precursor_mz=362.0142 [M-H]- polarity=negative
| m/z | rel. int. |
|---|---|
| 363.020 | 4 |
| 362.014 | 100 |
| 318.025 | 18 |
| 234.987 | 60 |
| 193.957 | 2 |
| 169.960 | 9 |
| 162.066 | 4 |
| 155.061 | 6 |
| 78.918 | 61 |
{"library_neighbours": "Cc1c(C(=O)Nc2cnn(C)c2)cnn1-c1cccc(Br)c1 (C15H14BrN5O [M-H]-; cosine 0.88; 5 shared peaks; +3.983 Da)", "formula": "C15H14BrN3O3", "precursor_ion": "C15H13BrN3O3-", "smiles": "Cc1c(C(=O)NC2(C(=O)O)CC2)cnn1-c1cccc(Br)c1", "name": "1-[1-(3-bromophenyl)-5-methyl-1H-pyrazole-4-amido]cyclopropane-1-carboxylic acid", "instrument": "Bruker timsTOF Pro 2", "collision_energy": "20/40/60 eV combined", "ccs": "193.9"}
